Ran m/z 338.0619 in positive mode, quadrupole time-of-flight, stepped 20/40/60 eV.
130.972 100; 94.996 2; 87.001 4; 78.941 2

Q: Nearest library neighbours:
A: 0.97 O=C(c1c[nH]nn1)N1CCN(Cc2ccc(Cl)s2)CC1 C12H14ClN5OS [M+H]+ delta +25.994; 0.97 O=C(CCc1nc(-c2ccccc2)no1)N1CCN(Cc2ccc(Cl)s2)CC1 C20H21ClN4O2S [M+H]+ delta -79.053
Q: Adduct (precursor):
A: [M+H]+
Q: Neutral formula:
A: C16H16ClNO3S
Q: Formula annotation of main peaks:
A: 130.972 C5H4ClS+
Q: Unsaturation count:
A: 9
Q: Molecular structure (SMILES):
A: CN(Cc1ccc(Cl)s1)C(=O)CCc1ccc(C(=O)O)cc1
